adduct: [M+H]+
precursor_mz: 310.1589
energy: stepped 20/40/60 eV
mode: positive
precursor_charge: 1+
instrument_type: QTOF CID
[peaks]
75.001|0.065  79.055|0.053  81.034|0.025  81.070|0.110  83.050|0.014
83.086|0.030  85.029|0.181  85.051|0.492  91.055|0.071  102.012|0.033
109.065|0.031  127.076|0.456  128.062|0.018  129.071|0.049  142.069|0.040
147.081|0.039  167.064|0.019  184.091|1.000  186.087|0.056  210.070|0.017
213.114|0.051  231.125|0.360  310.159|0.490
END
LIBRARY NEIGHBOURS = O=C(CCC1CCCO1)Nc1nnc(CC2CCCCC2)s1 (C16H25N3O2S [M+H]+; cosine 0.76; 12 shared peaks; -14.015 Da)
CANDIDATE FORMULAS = C8H23N9S2 (-0.5 ppm), C15H23N3O2S (+1.7 ppm), C12H24FN3O3S (-2.0 ppm), C14H28ClNO2S (-4.2 ppm), C17H24ClNO2 (+6.7 ppm); 26 CHNOPSFCl formulas within 10 ppm
FORMULA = C15H23N3O2S
PRECURSOR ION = C15H24N3O2S+
GROUPS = amide
SMILES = O=C(CCC1CCCO1)Nc1nnc(C2CCCCC2)s1
NAME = N-(5-cyclohexyl-1,3,4-thiadiazol-2-yl)-3-(oxolan-2-yl)propanamide
